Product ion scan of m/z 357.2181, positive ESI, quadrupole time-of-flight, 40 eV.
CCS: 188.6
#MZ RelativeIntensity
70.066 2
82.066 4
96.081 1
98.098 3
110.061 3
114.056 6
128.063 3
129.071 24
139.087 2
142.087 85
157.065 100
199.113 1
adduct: [M+H]+
formula: C21H28N2O3
smiles: COC1CCN(C(=O)NCc2c(OC(C)C)ccc3ccccc23)CC1
